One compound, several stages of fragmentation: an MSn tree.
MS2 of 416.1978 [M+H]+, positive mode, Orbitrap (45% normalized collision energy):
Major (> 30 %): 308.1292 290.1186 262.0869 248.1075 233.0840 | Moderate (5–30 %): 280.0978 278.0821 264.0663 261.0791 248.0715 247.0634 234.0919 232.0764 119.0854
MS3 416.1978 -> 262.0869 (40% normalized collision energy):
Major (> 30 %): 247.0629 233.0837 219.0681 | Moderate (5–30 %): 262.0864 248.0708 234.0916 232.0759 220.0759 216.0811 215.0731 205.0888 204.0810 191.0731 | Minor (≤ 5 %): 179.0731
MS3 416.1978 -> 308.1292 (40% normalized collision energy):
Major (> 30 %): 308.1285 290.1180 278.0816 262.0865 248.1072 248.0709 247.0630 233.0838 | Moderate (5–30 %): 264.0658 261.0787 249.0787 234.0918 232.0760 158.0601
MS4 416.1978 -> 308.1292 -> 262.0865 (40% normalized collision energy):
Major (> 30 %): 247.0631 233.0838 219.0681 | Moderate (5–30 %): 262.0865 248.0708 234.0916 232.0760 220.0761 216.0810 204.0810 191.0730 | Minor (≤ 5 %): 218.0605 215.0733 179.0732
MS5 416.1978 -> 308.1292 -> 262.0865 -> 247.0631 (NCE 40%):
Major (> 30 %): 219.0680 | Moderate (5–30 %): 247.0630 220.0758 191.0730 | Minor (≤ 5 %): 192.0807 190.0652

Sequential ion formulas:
C25H26N3O3+ -(C8H14N2O)-> C17H12NO2+
C25H26N3O3+ -(C6H8N2)-> C19H18NO3+ -(C2H6O)-> C17H12NO2+ -(CH3)-> C16H9NO2+
Question: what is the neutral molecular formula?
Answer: C25H25N3O3
Question: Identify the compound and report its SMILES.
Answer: CCOc1cc(C(Nc2cc(C)ccn2)c2ccc3cccnc3c2O)ccc1OC
